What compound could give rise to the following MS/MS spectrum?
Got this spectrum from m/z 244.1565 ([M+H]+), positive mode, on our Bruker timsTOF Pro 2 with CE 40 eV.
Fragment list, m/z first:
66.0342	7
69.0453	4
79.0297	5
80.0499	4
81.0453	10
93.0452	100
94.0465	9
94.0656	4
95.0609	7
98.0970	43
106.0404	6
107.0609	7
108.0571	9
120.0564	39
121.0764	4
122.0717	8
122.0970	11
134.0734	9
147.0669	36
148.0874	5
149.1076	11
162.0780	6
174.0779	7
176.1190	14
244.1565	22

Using [M+H]+, the arithmetic 244.1565 - 1.0073 gives 243.1492 Da for M.
Candidate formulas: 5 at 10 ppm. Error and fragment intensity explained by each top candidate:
C10H18FN5O -1.3 ppm, 67%
C13H17N5 +3.4 ppm, 93%
C12H22ClN3 -4.1 ppm, 30%
best_formula=C13H17N5 ppm_error=+3.4 rdbe=8
Reading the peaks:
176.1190 C10H14N3+, loss of C3H4N2
147.0669 C7H7N4+, loss of C6H11N
120.0564 C6H6N3+, loss of C7H12N2
98.0970 C6H12N+, loss of C7H6N4
81.0453 C4H5N2+, loss of C9H13N3
Annotation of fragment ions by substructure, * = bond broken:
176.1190 *c1cncc(N2CCCC(C)C2)n1
147.0669 *c1cncc(-n2cccn2)n1
98.0970 *N1CCCC(C)C1
81.0453 *c1cncc(*)n1
Everything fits CC1CCCN(c2cncc(-n3cccn3)n2)C1, a C13H17N5 molecule.
